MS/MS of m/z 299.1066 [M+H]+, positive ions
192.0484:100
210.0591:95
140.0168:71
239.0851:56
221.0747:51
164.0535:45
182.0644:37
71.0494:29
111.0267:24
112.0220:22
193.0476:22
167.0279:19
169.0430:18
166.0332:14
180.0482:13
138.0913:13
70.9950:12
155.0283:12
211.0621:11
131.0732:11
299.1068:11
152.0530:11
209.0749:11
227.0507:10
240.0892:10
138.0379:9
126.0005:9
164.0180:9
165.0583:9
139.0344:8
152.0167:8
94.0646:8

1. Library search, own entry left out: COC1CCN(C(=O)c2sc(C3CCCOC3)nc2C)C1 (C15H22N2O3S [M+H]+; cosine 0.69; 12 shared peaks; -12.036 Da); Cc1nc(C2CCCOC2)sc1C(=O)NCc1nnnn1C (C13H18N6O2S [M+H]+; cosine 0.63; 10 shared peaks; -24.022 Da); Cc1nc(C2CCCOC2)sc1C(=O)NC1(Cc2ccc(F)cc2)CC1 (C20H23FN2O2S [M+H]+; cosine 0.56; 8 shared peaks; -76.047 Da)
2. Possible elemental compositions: C13H15F5O2 (+0.3 ppm), C13H18N2O4S (+2.0 ppm), C10H16F6O3 (-3.5 ppm); 43 CHNOPSFCl formulas within 10 ppm
3. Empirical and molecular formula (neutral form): C13H18N2O4S
4. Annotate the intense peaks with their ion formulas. 239.0851 C11H15N2O2S+; 221.0747 C11H13N2OS+; 210.0591 C10H12NO2S+; 192.0484 C10H10NOS+; 182.0644 C9H12NOS+; 164.0535 C9H10NS+; 140.0168 C6H6NOS+; 71.0494 C4H7O+
5. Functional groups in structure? ester; amide; methoxy; thiazole
6. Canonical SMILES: COC(=O)CNC(=O)c1sc(C2CCCOC2)nc1C
7. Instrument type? Bruker timsTOF Pro 2
8. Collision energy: 40 eV
9. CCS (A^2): 170.6
